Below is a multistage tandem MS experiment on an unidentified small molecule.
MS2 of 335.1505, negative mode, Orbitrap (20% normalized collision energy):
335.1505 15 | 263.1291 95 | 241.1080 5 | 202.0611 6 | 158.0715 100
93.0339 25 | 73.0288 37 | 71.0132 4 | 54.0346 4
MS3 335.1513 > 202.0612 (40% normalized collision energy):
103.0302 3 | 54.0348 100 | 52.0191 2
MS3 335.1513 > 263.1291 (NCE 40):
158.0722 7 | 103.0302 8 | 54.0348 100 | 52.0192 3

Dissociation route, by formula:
C19H19N4O2- -(C3H4O2)-> C16H15N4-
adduct: [M-H]-
formula: C19H20N4O2
smiles: CC(Oc1ccccc1)C(=O)NCc1cc(-c2ccncc2)nn1C
